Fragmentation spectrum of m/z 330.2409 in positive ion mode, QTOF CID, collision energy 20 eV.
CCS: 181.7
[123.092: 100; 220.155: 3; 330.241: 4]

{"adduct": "[M+H]+", "candidate_formulas": "C17H27N7 (+2.5 ppm), C16H31N3O4 (+6.6 ppm), C18H32FNO3 (-9.1 ppm); 10 CHNOPSFCl formulas within 10 ppm", "formula": "C17H27N7", "fragments": "123.092 C7H11N2+", "smiles": "CNc1cc(N2CCCC2CNCc2c(C)nn(C)c2C)ncn1"}
